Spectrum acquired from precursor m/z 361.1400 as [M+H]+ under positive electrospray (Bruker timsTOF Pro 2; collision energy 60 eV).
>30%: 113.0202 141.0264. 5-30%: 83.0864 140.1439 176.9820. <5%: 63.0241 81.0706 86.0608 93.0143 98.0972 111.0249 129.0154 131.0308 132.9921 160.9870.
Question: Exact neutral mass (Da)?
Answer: 360.1319
Question: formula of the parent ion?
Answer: C16H23F2N2O3S+
Question: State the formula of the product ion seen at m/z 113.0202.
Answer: C6H3F2+
Question: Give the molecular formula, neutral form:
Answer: C16H22F2N2O3S
Question: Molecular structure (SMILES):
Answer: CC(C)(NS(=O)(=O)c1ccc(F)c(F)c1)C(=O)NCC1CCCC1
